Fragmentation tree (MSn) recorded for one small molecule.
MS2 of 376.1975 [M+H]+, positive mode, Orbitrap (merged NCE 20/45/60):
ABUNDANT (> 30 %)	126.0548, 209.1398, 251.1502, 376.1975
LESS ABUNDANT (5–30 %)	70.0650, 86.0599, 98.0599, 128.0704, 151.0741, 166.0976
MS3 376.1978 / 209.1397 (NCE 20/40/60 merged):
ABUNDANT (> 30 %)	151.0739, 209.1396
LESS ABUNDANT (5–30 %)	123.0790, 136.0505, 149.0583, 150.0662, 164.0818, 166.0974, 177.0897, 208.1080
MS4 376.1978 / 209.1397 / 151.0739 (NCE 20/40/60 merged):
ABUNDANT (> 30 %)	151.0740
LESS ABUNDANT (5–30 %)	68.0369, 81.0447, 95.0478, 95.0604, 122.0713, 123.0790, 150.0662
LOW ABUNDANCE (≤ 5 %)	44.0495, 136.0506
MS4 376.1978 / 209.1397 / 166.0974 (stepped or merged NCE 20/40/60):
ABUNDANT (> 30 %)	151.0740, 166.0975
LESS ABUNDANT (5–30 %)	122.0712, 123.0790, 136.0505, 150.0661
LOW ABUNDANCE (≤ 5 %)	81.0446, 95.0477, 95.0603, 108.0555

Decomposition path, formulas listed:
C18H26N5O4+, minus C8H9NO3 gives C10H17N4O+, minus C3H8N gives C7H9N3O+
C18H26N5O4+, minus C8H9NO3 gives C10H17N4O+, minus C2H5N gives C8H12N3O+
Which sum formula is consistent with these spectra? C18H25N5O4. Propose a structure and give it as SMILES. c1(NC(=O)C2CCNC(=O)C2)ccc(OC)nc1N1CCN(C(C)=O)CC1.
